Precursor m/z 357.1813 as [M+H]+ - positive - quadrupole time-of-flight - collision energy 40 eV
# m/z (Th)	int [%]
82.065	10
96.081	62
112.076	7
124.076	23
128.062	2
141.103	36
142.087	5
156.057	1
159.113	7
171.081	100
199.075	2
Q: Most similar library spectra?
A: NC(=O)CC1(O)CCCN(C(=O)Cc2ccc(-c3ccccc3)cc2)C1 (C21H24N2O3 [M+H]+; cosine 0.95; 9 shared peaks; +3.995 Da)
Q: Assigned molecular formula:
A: C20H24N2O4
Q: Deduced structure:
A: COc1ccc2cccc(CC(=O)N3CCCC(O)(CC(N)=O)C3)c2c1
